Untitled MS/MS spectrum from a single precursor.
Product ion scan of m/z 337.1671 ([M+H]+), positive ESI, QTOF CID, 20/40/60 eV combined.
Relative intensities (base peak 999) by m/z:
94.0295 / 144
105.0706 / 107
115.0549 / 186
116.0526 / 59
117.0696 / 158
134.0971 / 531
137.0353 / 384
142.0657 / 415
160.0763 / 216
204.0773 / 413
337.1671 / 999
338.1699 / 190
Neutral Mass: 336.1586
Fragments: 204.0773 C10H10N3O2+; 160.0763 C10H10NO+; 142.0657 C10H8N+; 137.0353 C6H5N2O2+; 134.0971 C9H12N+
Formula: C19H20N4O2
Groups: nitrile; urea; benzene ring; pyridine
Smiles: N#CCCCOc1cccnc1NC(=O)N1CCc2ccccc2C1
Name: N-[3-(3-cyanopropoxy)pyridin-2-yl]-1,2,3,4-tetrahydroisoquinoline-2-carboxamide
